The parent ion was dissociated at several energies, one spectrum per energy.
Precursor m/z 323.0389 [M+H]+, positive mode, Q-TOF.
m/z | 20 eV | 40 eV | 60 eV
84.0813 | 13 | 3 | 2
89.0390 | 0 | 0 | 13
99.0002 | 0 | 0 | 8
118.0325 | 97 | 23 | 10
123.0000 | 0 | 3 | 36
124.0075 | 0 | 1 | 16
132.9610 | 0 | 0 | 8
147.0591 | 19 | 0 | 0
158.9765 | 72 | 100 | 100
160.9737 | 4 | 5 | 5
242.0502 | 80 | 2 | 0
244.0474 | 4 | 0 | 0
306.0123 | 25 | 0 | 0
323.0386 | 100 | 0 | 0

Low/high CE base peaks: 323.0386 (C12H17Cl2N2O2S+) / 158.9765 (C7H5Cl2+).
Fragments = 306.0123 C12H14Cl2NO2S+, 158.9765 C7H5Cl2+, 147.0591 C5H11N2OS+, 124.0075 C7H5Cl+, 123.0000 C7H4Cl+, 118.0325 C4H8NOS+, 89.0390 C7H5+, 84.0813 C5H10N+
Formula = C12H16Cl2N2O2S
Smiles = NCC1CCCN1S(=O)(=O)Cc1cc(Cl)cc(Cl)c1
